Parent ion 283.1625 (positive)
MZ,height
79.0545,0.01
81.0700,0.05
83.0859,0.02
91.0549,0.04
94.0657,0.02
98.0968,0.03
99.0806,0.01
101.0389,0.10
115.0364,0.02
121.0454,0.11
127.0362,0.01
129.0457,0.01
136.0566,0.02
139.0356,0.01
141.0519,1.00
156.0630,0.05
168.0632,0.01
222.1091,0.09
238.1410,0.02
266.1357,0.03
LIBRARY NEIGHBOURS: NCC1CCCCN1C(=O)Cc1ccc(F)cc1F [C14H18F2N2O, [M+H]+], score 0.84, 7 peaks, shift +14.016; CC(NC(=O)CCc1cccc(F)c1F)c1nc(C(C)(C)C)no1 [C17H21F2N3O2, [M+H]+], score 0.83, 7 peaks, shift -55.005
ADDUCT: [M+H]+
CANDIDATE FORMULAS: C13H25F2O2P (-2.8 ppm), C15H20F2N2O (+3.0 ppm), C8H17F3N8 (+8.5 ppm); 18 CHNOPSFCl formulas within 10 ppm
FORMULA: C15H20F2N2O
FRAGMENTS: 141.0519 C8H7F2+; 121.0454 C8H6F+; 101.0389 C8H5+
NAME: 2-{[2-(3,4-difluorophenyl)ethyl]amino}cyclohexane-1-carboxamide
SMILES: C1CCC(C(N)=O)C(NCCc2ccc(F)c(F)c2)C1
INSTRUMENT: Bruker timsTOF Pro 2
COLLISION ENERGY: 40 eV
CCS: 162.4
